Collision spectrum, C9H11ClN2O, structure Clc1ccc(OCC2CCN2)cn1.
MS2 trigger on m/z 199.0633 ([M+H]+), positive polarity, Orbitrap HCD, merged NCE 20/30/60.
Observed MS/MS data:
{"mass": [70.065, 154.042, 182.037, 167.014, 199.064, 146.060, 130.006, 118.065, 90.011, 111.995, 91.054, 170.037, 104.050, 76.018, 82.029, 117.057, 147.068, 144.021, 84.984],
 "int": [1.00, 0.42, 0.33, 0.21, 0.17, 0.13, 0.12, 0.11, 0.10, 0.10, 0.09, 0.08, 0.08, 0.08, 0.07, 0.07, 0.06, 0.06, 0.04],
 "annotation": ["C4H8N+", "C8H9ClN+", "C9H9ClNO+", "C8H6ClNO+", "C9H12ClN2O+", "C9H8NO+", "C5H5ClNO+", "C8H8N+", "", "C5H3ClN+", "", "C8H9ClNO+", "C7H6N+", "C5H2N+", "", "C8H7N+", "", "C6H7ClNO+", ""]}
